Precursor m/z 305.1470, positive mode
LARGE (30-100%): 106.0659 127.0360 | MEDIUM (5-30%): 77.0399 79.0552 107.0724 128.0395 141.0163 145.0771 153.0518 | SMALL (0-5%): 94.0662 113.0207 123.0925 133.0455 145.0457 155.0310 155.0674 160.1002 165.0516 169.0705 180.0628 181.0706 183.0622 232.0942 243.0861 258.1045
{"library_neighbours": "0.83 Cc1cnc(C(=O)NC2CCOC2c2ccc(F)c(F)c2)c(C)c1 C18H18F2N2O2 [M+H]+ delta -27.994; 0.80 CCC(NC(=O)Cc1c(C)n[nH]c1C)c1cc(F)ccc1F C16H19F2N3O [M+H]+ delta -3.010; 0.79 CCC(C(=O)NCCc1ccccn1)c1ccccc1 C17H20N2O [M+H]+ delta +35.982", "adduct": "[M+H]+", "neutral_mass": "304.1387", "formula": "C17H18F2N2O", "fragments": "183.0622 C10H9F2O+, 169.0705 C9H9F2N+, 165.0516 C10H7F2+, 155.0310 C8H5F2O+, 153.0518 C9H7F2+, 141.0163 C7H3F2O+, 127.0360 C7H5F2+", "smiles": "C(NC1CCOC1c1ccc(F)c(F)c1)c1ccc(C)cn1", "instrument": "Bruker timsTOF Pro 2", "collision_energy": "40 eV", "ccs": "165.8"}
